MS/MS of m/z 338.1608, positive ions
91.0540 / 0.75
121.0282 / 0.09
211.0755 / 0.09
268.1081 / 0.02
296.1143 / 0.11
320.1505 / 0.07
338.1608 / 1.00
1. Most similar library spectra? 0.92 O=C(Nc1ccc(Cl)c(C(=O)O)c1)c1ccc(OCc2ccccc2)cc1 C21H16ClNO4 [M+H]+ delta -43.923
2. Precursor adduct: [M+H]+
3. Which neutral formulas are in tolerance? C14H24FNO7 (-0.5 ppm), C18H19N5O2 (-1.0 ppm), C13H20ClN9 (+1.5 ppm), C13H22F3N5S (-3.8 ppm), C11H24FN7S2 (+4.9 ppm); 19 CHNOPSFCl formulas within 5 ppm
4. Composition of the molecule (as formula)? C18H19N5O2
5. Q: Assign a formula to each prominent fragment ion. 296.1143 C15H14N5O2+, 121.0282 C7H5O2+, 91.0540 C7H7+
6. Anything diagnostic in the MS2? 91.0540 = benzyl/tropylium
7. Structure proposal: CCCn1nnc(NC(=O)c2cccc(OCc3ccccc3)c2)n1
8. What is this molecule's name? 3-(benzyloxy)-N-(2-propyl-2H-tetrazol-5-yl)benzamide
9. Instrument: Orbitrap ID-X
10. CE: 20% (normalized)
